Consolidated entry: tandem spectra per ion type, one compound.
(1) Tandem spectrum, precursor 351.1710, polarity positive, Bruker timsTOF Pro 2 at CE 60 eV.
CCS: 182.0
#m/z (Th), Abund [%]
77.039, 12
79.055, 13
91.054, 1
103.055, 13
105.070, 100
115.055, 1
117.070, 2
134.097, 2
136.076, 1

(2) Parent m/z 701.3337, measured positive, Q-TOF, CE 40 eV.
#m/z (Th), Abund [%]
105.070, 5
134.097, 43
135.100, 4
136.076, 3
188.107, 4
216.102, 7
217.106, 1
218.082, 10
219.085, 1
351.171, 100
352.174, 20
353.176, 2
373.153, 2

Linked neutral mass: 350.1637 from 351.1710 as [M+H]+; 350.1632 from 701.3337 as [2M+H]+
{"formula": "C21H22N2O3", "fragments": "from the [2M+H]+ precursor, 351.171 C21H23N2O3+; 218.082 C12H12NO3+; 216.102 C13H14NO2+; 134.097 C9H12N+; 105.070 C8H9+", "smiles": "O=C1CC(C(=O)N2CCOc3ccccc32)CN1CCc1ccccc1"}
